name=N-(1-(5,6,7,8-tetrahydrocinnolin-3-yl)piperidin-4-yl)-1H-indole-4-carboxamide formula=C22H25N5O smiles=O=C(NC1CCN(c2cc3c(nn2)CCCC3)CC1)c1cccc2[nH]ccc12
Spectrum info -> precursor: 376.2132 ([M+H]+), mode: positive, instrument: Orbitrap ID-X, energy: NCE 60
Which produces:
masses = { 134.0599,144.0443,162.1026,216.1496,233.1761 };
heights = { 134,999,154,87,57 };
annotation = ["","C9H6NO+","C9H12N3+","C13H18N3+","C13H21N4+"]
